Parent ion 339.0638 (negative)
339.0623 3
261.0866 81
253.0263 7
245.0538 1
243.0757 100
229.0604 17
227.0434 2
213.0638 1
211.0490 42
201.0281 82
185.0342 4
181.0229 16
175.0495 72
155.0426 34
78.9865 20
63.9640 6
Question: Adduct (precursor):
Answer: [M-H]-
Question: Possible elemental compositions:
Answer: C10H10ClFN10O (-0.2 ppm), C12H15F3N2O4S (+1.8 ppm), C18H16N2OS2 (+2.0 ppm), C13H9ClN10 (+3.1 ppm), C15H12N6O2S (-9.3 ppm); 112 CHNOPSFCl formulas within 10 ppm
Question: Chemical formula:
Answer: C12H15F3N2O4S
Question: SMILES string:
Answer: COC(C)C(=O)Nc1cc(C(F)(F)F)ccc1NS(C)(=O)=O
Question: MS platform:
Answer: Bruker timsTOF Pro 2
Question: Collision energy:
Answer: 40 eV
Question: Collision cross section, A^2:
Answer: 171.7
